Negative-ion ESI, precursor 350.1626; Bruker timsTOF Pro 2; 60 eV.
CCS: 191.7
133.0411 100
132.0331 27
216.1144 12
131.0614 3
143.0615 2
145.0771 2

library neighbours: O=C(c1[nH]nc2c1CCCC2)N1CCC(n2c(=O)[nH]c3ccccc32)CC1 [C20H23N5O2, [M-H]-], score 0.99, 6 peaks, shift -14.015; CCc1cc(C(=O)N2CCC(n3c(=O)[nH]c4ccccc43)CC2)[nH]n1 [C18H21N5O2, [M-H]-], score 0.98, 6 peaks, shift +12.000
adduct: [M-H]-
formula: C19H21N5O2
smiles: O=C(c1n[nH]c2c1CCC2)N1CCC(n2c(=O)[nH]c3ccccc32)CC1
name: 1-(1-{1H,4H,5H,6H-cyclopenta[c]pyrazole-3-carbonyl}piperidin-4-yl)-2,3-dihydro-1H-1,3-benzodiazol-2-one
